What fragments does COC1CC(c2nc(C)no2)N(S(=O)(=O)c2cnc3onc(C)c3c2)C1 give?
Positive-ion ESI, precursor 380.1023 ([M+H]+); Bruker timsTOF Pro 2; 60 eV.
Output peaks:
mz:
78.035 105.045 106.029 118.017 122.024 133.041 149.035 151.051 161.047 197.002
RelativeIntensity:
28 6 70 5 3 100 4 5 45 7
label:
[C5H4N+] [C6H5N2+] [C6H4NO+] - [C6H4NO2+] [C7H5N2O+] [C7H5N2O2+] [C7H7N2O2+] - [C7H5N2O3S+]
Ion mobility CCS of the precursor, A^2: 183.1
